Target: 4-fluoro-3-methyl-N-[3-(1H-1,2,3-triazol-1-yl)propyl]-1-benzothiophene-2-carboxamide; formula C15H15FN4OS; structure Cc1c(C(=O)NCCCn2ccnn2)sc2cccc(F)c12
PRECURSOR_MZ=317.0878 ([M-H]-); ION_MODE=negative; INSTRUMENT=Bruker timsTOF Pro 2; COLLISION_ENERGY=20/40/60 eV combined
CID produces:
165.0178 (1.00)(C9H6FS-) 317.0877 (0.11)(C15H14FN4OS-) 145.0116 (0.05)(C9H5S-) 164.0102 (0.05)(C9H5FS-) 151.0615 (0.04)(C6H7N4O-) 123.0566 (0.03)
Collision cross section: 184.6
